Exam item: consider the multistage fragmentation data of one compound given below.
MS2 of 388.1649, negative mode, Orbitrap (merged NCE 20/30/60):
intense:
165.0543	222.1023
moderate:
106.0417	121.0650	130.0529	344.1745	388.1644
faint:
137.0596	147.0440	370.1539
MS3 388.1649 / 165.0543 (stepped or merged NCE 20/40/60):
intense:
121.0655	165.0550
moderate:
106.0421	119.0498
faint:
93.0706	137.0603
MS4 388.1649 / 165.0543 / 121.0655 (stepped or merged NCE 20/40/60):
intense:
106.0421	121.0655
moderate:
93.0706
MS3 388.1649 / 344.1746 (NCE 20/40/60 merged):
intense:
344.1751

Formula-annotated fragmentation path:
C23H22N3O3-, minus CO2 gives C22H22N3O-
1. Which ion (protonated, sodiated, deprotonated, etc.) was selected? [M-H]-
2. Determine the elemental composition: C23H23N3O3
3. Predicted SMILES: C(=O)(O)C1CC=C(C)CC1C(=O)Nc1ccc(-c2cn3cccc(C)c3n2)cc1
